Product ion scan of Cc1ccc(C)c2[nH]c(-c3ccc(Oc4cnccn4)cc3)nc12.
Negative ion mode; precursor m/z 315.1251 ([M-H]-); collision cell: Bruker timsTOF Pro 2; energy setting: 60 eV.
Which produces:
strong (>30%): 207.0920 [C14H11N2-] 208.1005 [C14H12N2-] 235.0872 [C15H11N2O-] 236.0958 [C15H12N2O-] 246.1027
medium (5-30%): 95.0243 [C4H3N2O-] 220.0993 [C15H12N2-] 221.0704 [C14H9N2O-] 234.0795 244.0884 245.0944 285.1167 [C18H13N4-]
CCS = 193.6
